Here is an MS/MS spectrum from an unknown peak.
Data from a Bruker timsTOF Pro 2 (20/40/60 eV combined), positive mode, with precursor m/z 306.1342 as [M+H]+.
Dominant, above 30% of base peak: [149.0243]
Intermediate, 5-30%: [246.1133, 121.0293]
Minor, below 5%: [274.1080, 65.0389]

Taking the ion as [M+H]+, the neutral mass is 306.1342 - 1.0073 = 305.1269 Da.
Accurate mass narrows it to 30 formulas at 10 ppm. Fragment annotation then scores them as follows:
C9H19N7O3S -0.3 ppm, 100%
C16H19NO5 +2.0 ppm, 100%
C14H21F2NO2S +2.7 ppm, 100%
C14H16FN5O2 -6.2 ppm, 100%
Candidate C16H19NO5 preferred (+2.0 ppm, RDBE 8); candidates such as C9H19N7O3S achieve the same coverage only with more heteroatom kinds.
With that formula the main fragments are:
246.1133 C14H16NO3+, loss of C2H4O2
149.0243 C8H5O3+, loss of C8H15NO2
121.0293 C7H5O2+, loss of C9H15NO3
Putative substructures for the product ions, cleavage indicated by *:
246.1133 *C1(NC(=O)c2ccc3c(c2)OCO3)CCCCC1
149.0243 *C(=O)c1ccc2c(c1)OCO2
121.0293 *c1ccc2c(c1)OCO2
Result: methyl 1-(1,3-dioxaindane-5-amido)cyclohexane-1-carboxylate | C16H19NO5 | COC(=O)C1(NC(=O)c2ccc3c(c2)OCO3)CCCCC1
